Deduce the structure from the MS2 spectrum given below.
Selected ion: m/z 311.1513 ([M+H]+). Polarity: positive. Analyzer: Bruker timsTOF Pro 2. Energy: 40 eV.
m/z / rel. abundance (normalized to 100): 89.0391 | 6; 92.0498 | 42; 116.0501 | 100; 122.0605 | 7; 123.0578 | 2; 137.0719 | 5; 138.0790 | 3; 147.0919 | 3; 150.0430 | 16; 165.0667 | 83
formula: C17H18N4O2
smiles: COc1ccc(C)nc1NC(=O)N(C)Cc1ccc(C#N)cc1
name: 1-[(4-cyanophenyl)methyl]-3-(3-methoxy-6-methylpyridin-2-yl)-1-methylurea
